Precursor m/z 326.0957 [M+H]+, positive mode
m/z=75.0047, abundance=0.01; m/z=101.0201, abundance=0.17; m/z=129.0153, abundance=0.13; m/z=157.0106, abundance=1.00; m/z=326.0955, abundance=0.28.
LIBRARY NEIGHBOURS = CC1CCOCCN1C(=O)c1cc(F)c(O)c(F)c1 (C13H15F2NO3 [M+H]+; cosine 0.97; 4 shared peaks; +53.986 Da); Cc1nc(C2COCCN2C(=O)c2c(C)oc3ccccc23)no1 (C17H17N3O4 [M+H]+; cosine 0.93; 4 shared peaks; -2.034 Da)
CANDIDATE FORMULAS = C14H19ClF3NS (+1.7 ppm), C14H13F2N3O4 (+3.1 ppm), C10H19ClF3NO5 (-6.0 ppm), C12H13ClFN7O (+9.3 ppm); 66 CHNOPSFCl formulas within 10 ppm
FORMULA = C14H13F2N3O4
FRAGMENTS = 157.0106 C7H3F2O2+; 129.0153 C6H3F2O+; 101.0201 C5H3F2+
SMILES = O=C(c1ccc(F)c(O)c1F)N1CCC(c2n[nH]c(=O)o2)CC1
NAME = 5-[1-(2,4-difluoro-3-hydroxybenzoyl)piperidin-4-yl]-2,3-dihydro-1,3,4-oxadiazol-2-one
INSTRUMENT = Bruker timsTOF Pro 2
COLLISION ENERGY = 20/40/60 eV combined
CCS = 172.1
